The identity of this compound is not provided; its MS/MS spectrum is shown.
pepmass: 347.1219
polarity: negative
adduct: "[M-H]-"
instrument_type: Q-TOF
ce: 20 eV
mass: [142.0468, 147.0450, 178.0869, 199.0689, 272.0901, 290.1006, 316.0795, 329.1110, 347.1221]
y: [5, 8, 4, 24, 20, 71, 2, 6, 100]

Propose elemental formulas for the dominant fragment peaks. 290.1006 C16H14F2NO2-; 272.0901 C16H12F2NO-; 199.0689 C9H9F2N2O-. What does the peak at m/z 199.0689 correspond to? C9H9F2N2O-. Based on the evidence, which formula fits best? C18H18F2N2O3. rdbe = 10. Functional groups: amide, phenol, benzene ring, aryl fluoride. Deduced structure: CNC(=O)C(NC(=O)CCc1ccccc1O)c1ccc(F)c(F)c1.
